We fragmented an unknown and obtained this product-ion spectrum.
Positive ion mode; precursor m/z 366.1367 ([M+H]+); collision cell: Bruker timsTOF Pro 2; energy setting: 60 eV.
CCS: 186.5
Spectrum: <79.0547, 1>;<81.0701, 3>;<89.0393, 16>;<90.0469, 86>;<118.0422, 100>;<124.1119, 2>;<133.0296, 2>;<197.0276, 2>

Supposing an [M+H]+ ion, M works out to 366.1367 - 1.0073 = 365.1294 Da.
Mass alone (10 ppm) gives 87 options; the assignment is C18H23NO5S, error -0.7 ppm, RDBE 8.
Interpretation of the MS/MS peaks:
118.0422 C8H6O+, loss of C10H18NO4S
90.0469 C7H6+, loss of C11H18NO5S
89.0393 C7H5+, loss of C11H19NO5S
These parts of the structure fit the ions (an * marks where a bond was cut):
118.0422 *Cc1ccc(C(*)=O)cc1
90.0469 *Cc1ccc(*)cc1
89.0393 *Cc1ccc(*)cc1
ID: C12CCCCC1N(C(=O)c1ccc(CS(C)(=O)=O)cc1)C(C(=O)O)C2  FORMULA: C18H23NO5S
